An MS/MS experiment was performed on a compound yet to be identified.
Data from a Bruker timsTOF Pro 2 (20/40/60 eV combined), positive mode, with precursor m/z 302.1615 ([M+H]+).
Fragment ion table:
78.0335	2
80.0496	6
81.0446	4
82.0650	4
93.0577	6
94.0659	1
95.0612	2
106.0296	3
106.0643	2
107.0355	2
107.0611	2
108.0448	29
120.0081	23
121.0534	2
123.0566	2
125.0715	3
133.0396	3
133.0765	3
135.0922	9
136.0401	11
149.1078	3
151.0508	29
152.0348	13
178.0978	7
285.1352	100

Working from [M+H]+: M = 302.1615 - 1.0073 = 301.1542 Da.
At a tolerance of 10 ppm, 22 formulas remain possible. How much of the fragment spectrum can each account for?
C7H21ClFN9O +0.2 ppm, 54%
C15H19N5O2 +1.2 ppm, 88%
C10H20ClN9 +4.0 ppm, 52%
On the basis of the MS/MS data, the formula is C15H19N5O2 (+1.2 ppm; 9 rings and double bonds).
Major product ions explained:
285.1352 C15H17N4O2+, loss of ammonia (H3N)
151.0508 C7H7N2O2+, loss of C8H13N3
136.0401 C7H6NO2+, loss of C8H14N4
120.0081 C6H2NO2+, loss of C9H18N4
108.0448 C6H6NO+, loss of C9H14N4O
Output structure Cn1cc(C(N)=O)cc1C(=O)N1CCCCC1c1cc[nH]n1, formula C15H19N5O2.
This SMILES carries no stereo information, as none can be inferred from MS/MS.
